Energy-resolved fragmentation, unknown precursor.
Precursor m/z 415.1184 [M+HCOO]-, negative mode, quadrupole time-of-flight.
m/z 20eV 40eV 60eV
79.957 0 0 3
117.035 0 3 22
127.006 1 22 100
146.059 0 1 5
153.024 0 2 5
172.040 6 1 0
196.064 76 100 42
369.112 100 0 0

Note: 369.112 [C19H18ClN4O2-] is the top peak at low CE, replaced by 127.006 [C5H4ClN2-] once the energy is high.
fragments	369.112 C19H18ClN4O2-, 196.064 C9H11ClN3-, 127.006 C5H4ClN2-, 117.035 C8H5O-
formula	C19H19ClN4O2
smiles	c1(CNC(=O)N2CCN(c3ccc(Cl)cn3)CC2)cc2ccccc2o1
